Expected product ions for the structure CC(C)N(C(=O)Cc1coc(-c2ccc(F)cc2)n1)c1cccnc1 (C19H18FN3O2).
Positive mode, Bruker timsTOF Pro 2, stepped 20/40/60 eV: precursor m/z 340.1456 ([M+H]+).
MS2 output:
+++ (over 30%): m/z 95.061	121.045	137.108	340.146
++ (5 to 30%): m/z 101.039	123.024	148.056	176.051	298.099
+ (up to 5%): m/z 68.049	78.034	95.029
